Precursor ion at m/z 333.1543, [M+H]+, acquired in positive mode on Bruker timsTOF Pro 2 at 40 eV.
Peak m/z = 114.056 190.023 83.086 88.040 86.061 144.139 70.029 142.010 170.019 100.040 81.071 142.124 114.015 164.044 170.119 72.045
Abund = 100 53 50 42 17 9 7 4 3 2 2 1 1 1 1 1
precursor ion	C14H20F3N4O2+
fragments	190.023 C6H3F3N3O+; 144.139 C8H18NO+; 114.056 C5H8NO2+; 88.040 C3H6NO2+; 86.061 C4H8NO+; 83.086 C6H11+; 70.029 C3H4NO+
formula	C14H19F3N4O2
rdbe	6
groups	urea, morpholine, trifluoromethyl
smiles	CC(C)CC1COCCN1C(=O)Nc1ccc(C(F)(F)F)nn1
name	3-(2-methylpropyl)-N-[6-(trifluoromethyl)pyridazin-3-yl]morpholine-4-carboxamide
